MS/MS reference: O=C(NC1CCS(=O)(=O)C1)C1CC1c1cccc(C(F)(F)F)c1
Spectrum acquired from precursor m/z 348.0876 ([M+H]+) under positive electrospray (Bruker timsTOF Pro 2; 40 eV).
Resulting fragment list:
127.0544  15 "C10H7+"
144.0576  69
165.0516  45 "C10H7F2+"
185.0577  37 "C10H8F3+"
193.0467  100
195.0420  59 "C11H6F3+"
213.0527  51 "C11H8F3O+"
223.0482  19
Collision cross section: 183.7
